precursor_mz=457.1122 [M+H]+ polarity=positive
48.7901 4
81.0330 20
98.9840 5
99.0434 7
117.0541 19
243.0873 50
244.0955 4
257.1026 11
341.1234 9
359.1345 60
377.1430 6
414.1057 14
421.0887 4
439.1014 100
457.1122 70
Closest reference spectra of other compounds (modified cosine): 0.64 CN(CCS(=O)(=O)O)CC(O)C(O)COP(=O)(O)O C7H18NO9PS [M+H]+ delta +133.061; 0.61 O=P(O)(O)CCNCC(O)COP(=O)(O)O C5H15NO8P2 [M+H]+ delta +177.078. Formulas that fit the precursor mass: C17H21N4O9P (+0.7 ppm), C11H27Cl2FN8O2S2 (-2.2 ppm), C19H23Cl2FN6S (-3.7 ppm); 190 CHNOPSFCl formulas within 5 ppm. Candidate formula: C17H21N4O9P. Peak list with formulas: 439.1014 C17H20N4O8P+; 421.0887 C17H18N4O7P+; 359.1345 C17H19N4O5+; 243.0873 C12H11N4O2+; 117.0541 C5H9O3+; 99.0434 C5H7O2+; 98.9840 H4O4P+; 81.0330 C5H5O+. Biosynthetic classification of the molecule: Alkaloids > Pseudoalkaloids > pteridine alkaloids. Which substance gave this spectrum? flavin mononucleotide. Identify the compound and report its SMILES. Cc1cc2nc3c(=O)[nH]c(=O)nc-3n(CC(O)C(O)C(O)COP(=O)(O)O)c2cc1C. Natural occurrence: Homo sapiens. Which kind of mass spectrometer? Orbitrap ID-X. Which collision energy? 20% (normalized).
